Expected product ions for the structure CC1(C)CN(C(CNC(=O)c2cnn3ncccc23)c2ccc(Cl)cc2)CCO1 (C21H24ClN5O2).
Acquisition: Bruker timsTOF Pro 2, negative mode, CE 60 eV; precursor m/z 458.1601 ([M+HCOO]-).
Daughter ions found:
medium	146.036 [C7H4N3O-] 91.031
tall	152.027 [C8H7ClN-] 118.040 [C6H4N3-]
